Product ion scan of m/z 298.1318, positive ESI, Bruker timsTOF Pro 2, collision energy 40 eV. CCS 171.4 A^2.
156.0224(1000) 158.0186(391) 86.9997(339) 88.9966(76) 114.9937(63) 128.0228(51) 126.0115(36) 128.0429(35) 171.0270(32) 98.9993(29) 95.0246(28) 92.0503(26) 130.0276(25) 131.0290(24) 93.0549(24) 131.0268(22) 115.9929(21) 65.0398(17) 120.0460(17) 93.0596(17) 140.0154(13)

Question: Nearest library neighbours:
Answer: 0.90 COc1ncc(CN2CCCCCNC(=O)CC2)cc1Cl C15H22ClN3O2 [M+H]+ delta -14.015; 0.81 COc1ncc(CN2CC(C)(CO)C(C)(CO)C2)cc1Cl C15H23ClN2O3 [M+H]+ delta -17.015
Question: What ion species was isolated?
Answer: [M+H]+
Question: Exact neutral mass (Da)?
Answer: 297.1244
Question: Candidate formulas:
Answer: C14H20ClN3O2 (+0.4 ppm), C10H18F3N5S (+3.4 ppm), C13H25Cl2NO2 (-5.8 ppm); 26 CHNOPSFCl formulas within 10 ppm
Question: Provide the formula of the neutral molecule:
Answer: C14H20ClN3O2
Question: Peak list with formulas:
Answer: 156.0224 C7H7ClNO+; 126.0115 C6H5ClN+
Question: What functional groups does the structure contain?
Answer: lactam, methoxy, tertiary amine, pyridine, aryl chloride
Question: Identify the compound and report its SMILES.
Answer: C(c1cnc(OC)c(Cl)c1)N1CCCNC(=O)C1CC
